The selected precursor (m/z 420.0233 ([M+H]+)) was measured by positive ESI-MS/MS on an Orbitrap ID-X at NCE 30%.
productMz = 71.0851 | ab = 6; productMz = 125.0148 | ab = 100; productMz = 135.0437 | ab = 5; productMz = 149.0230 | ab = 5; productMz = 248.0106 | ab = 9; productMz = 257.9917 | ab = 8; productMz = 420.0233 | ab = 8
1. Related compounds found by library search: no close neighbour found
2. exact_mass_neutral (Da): 419.0165
3. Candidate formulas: C18H14ClN3O3S2 (-1.2 ppm), C10H16Cl2FN7O2S2 (-1.8 ppm), C11H17Cl2FN5O3PS (+2.3 ppm); 130 CHNOPSFCl formulas within 5 ppm
4. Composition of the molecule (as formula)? C18H14ClN3O3S2
5. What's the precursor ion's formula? C18H15ClN3O3S2+
6. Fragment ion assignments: 257.9917 C9H9ClN3S2+, 149.0230 C8H5O3+, 125.0148 C7H6Cl+
7. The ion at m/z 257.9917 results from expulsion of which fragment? C9H6O3
8. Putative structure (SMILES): c12ccccc1OCC(C(=O)Nc1nnc(SCc3ccccc3Cl)s1)O2
